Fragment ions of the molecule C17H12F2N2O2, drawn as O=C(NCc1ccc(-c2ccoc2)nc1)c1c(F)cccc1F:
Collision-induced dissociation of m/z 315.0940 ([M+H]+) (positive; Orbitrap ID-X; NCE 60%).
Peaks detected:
103.0539:14 118.0649:8 130.0649:100 131.0489:15 131.0727:15 140.0305:3 141.0145:96 145.0759:8 146.0599:6 158.0599:86 159.0677:12 315.0953:4
